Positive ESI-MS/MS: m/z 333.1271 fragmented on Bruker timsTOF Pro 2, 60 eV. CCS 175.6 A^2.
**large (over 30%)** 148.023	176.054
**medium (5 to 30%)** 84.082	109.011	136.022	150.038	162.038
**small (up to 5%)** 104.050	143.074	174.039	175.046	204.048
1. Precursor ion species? [M+H]+
2. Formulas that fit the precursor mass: C11H19F3N2O6 (+0.9 ppm), C17H20N2O3S (+1.1 ppm), C15H25O4PS (-3.9 ppm), C11H22F2N2O5S (-5.8 ppm); 72 CHNOPSFCl formulas within 10 ppm
3. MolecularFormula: C17H20N2O3S
4. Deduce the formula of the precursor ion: C17H21N2O3S+
5. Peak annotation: 176.054 C10H10NS+, 162.038 C9H8NS+, 150.038 C8H8NS+, 148.023 C8H6NS+, 136.022 C7H6NS+, 84.082 C5H10N+
6. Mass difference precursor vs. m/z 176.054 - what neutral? C7H11NO3
7. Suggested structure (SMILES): O=C(O)C1CCCCN1C(=O)CCCc1nc2ccccc2s1
